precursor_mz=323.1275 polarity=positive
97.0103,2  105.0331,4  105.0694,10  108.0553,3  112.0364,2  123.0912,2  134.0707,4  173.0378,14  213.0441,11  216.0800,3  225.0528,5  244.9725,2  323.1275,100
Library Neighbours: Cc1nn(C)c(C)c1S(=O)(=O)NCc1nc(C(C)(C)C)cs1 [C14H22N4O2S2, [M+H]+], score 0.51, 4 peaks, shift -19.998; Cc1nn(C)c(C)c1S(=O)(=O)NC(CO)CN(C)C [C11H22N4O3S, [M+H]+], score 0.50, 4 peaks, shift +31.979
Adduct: [M+H]+
Candidate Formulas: C18H20F2OS (-0.2 ppm), C10H22ClF3N4S (-1.1 ppm), C13H18N6O2S (-3.0 ppm), C11H17F3N6S (+4.6 ppm); 31 CHNOPSFCl formulas within 5 ppm
Formula: C13H18N6O2S
Fragments: 216.0800 C8H14N3O2S+, 213.0441 C7H9N4O2S+, 173.0378 C6H9N2O2S+, 134.0707 C7H8N3+, 108.0553 C5H6N3+
Smiles: Cc1nn(C)c(C)c1S(=O)(=O)NC1CN(c2cnccn2)C1
Instrument: Orbitrap ID-X
Collision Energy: NCE 20
